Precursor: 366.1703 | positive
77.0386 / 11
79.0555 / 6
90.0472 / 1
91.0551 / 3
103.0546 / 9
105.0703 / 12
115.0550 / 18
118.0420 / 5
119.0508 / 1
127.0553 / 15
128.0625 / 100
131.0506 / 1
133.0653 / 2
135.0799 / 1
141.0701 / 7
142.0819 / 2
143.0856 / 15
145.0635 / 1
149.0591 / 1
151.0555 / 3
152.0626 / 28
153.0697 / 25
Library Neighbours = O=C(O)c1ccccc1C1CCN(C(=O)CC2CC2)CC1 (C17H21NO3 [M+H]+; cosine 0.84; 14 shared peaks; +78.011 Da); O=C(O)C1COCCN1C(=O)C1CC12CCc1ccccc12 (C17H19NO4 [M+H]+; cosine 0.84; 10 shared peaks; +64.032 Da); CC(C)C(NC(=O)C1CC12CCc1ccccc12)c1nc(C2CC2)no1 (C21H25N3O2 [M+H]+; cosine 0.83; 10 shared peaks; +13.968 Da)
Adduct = [M+H]+
Neutral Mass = 365.1627
Formula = C22H23NO4
Fragments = 153.0697 C12H9+; 152.0626 C12H8+; 128.0625 C10H8+
Diagnostic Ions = 77.0386 = phenyl
Groups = carboxylic acid, amide, methoxy, benzene ring
Smiles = COc1cc(C(=O)O)ccc1CCNC(=O)C1CC12CCc1ccccc12
Instrument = Bruker timsTOF Pro 2
Collision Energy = 60 eV
Ccs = 185.9
